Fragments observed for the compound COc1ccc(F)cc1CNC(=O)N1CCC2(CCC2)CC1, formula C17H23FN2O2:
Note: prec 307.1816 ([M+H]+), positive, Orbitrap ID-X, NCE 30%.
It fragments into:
• 67.054	86
• 81.070	41
• 107.085	20
• 109.045	29
• 109.101	128
• 111.060	33
• 126.128	34
• 139.055	999
• 152.107	829
